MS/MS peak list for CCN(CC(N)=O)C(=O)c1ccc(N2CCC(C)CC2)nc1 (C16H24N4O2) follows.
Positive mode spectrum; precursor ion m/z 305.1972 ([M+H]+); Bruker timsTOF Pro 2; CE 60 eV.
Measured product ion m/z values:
msms = [(78.0352, 602, "C5H4N+"), (98.0976, 803, "C6H12N+"), (105.0458, 278, "C6H5N2+"), (133.0408, 614, "C7H5N2O+"), (161.1076, 278, "C10H13N2+"), (175.1240, 354, "C11H15N2+"), (176.1315, 518, "C11H16N2+"), (203.1187, 1000, "C12H15N2O+")]
